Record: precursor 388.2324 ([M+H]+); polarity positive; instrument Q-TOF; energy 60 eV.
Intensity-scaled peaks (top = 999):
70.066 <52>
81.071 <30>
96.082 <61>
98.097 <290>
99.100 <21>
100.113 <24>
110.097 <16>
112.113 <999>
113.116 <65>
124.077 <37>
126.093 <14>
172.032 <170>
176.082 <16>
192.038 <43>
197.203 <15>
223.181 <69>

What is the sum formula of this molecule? C18H28F3N5O
Q: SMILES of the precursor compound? CC1CCN(CC2CCCN(C(=O)Nc3cnn(C)c3C(F)(F)F)C2)CC1
Title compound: N-[1-methyl-5-(trifluoromethyl)-1H-pyrazol-4-yl]-3-[(4-methylpiperidin-1-yl)methyl]piperidine-1-carboxamide
